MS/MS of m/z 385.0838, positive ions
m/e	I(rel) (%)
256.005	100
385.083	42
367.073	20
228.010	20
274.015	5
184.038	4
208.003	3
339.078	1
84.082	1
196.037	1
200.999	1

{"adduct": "[M+H]+", "neutral_mass": "384.0755", "formula": "C17H15F3N2O3S", "rdbe": "10", "groups": "carboxylic acid; amide; benzene ring; piperidine; thiazole; trifluoromethyl", "smiles": "O=C(O)C1CCCN(C(=O)c2csc(-c3cccc(C(F)(F)F)c3)n2)C1", "instrument": "Bruker timsTOF Pro 2", "collision_energy": "stepped 20/40/60 eV", "ccs": "182.2"}
